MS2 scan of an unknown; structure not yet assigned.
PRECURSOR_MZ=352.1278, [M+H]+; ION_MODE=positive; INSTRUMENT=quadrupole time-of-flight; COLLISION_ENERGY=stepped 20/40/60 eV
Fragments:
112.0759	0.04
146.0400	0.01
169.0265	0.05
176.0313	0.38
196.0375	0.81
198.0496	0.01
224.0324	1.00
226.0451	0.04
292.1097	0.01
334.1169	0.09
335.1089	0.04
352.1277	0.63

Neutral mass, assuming [M+H]+: 352.1278 - 1.0073 = 351.1205 Da.
Of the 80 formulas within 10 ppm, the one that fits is C17H16F3N3O2 (+3.0 ppm, RDBE 10).
Interpreting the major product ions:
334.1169 C17H15F3N3O+, loss of water (H2O)
224.0324 C11H5F3NO+, loss of C6H12N2O
196.0375 C10H5F3N+, loss of C7H12N2O2
112.0759 C6H10NO+, loss of C11H7F3N2O
For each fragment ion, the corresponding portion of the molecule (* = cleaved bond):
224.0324 *C(=O)c1cnc2ccccc2c1C(F)(F)F
196.0375 *c1cnc2ccccc2c1C(F)(F)F
112.0759 *CC1CCCC(=O)N1
Best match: N-{[(2R)-6-oxopiperidin-2-yl]methyl}-4-(trifluoromethyl)quinoline-3-carboxamide (C17H16F3N3O2), SMILES O=C1CCCC(CNC(=O)c2cnc3ccccc3c2C(F)(F)F)N1
